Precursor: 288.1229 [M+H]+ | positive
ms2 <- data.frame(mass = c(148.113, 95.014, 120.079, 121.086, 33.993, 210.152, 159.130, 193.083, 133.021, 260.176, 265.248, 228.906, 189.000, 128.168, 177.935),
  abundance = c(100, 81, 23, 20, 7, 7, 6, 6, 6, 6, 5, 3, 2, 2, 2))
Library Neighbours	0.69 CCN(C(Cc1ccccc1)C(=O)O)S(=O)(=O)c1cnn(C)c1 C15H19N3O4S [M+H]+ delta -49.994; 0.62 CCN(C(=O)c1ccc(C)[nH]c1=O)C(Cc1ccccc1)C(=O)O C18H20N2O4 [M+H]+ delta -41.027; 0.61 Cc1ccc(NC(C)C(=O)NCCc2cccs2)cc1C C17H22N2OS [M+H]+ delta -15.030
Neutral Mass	287.1158
Candidate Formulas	C16H17NO4 (-0.5 ppm), C9H23ClN3O3P (-3.2 ppm), C17H18FNS (+4.3 ppm), C6H19Cl2N9 (+5.5 ppm), C7H16F3N7S (+5.7 ppm); 30 CHNOPSFCl formulas within 10 ppm
Formula	C16H17NO4
Fragments	148.113 C10H14N+; 120.079 C8H10N+; 95.014 C5H3O2+
Smiles	CCN(C(=O)c1ccoc1)C(Cc1ccccc1)C(=O)O
Instrument	Bruker timsTOF Pro 2
Collision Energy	40 eV
Ccs	234.7
